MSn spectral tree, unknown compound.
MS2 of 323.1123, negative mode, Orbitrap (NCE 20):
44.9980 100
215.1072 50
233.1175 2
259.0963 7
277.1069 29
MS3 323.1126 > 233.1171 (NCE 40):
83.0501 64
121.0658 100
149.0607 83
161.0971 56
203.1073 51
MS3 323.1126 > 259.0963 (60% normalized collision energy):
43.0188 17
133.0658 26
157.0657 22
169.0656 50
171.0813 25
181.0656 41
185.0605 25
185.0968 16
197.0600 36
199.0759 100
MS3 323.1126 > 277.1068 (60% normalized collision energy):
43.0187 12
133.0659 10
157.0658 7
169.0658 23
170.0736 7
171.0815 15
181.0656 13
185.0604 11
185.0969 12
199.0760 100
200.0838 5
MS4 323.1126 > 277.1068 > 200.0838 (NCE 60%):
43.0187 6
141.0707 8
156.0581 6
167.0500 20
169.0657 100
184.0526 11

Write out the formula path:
C16H19O7- -(C2H2O4)-> C14H17O3-
C16H19O7- -(CH4O3)-> C15H15O4-
C16H19O7- -(CH2O2)-> C15H17O5- -(C2H5O3)-> C13H12O2-
ADDUCT	[M+HCOO]-
FORMULA	C15H18O5
NP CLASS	Terpenoids > Sesquiterpenoids
SMILES	CC1=C2C(=O)C=C(CO)C2C2OC(=O)C(C)C2C(O)C1
NAME	11beta,13-Dihydrolactucin
